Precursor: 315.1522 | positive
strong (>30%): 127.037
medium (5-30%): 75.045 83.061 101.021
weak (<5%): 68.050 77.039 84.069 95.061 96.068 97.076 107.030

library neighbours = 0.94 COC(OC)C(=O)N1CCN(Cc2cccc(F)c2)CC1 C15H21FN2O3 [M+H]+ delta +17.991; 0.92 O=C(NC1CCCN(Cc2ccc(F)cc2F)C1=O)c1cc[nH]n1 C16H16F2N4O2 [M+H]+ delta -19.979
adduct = [M+H]+
neutral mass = 314.1442
formula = C15H20F2N2O3
fragments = 127.037 C7H5F2+; 83.061 C4H7N2+; 75.045 C3H7O2+
groups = amide; methoxy; tertiary amine; benzene ring; piperazine; aryl fluoride
smiles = COC(OC)C(=O)N1CCN(Cc2c(F)cccc2F)CC1
name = 1-{4-[(2,6-difluorophenyl)methyl]piperazin-1-yl}-2,2-dimethoxyethan-1-one
instrument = Bruker timsTOF Pro 2
collision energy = 60 eV
ccs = 170.4
